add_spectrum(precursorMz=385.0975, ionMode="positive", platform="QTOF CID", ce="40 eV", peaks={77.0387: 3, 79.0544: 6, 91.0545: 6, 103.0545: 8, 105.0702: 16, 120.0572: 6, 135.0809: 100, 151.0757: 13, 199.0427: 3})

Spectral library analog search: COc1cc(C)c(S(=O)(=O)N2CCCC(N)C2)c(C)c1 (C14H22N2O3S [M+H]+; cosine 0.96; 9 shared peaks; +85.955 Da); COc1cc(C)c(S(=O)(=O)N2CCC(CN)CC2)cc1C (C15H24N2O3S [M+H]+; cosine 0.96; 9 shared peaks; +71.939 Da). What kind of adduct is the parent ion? [M+H]+. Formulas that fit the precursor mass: C12H22Cl2N6O2S (+0.1 ppm), C18H16N4O4S (+2.6 ppm), C11H23ClF2N2O6S (-8.1 ppm), C14H12N10O2S (+9.6 ppm); 180 CHNOPSFCl formulas within 10 ppm. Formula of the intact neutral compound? C18H16N4O4S. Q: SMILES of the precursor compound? COc1cc(C)c(S(=O)(=O)Nc2nnc(-c3cccc(C#N)c3)o2)cc1C.
